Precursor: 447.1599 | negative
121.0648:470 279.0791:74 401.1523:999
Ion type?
[M+HCOO]-
Monoisotopic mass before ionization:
402.1613
Formulas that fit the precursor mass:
C29H22O2 (-0.7 ppm), C21H26N2O4S (+0.9 ppm), C19H28F2N2OS2 (+1.5 ppm), C24H22F4O (+2.5 ppm), C14H23FN8O3S (+4.8 ppm); 66 CHNOPSFCl formulas within 5 ppm
Formula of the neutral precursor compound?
C21H26N2O4S
How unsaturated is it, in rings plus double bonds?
10
Q: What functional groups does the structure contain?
lactam; sulfonamide; benzene ring
Structure, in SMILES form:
c1cc(OCCCNS(=O)(=O)c2ccc(C3CNC(=O)C3)cc2)ccc1CC
Which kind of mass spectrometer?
Orbitrap ID-X
Which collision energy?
20% (normalized)
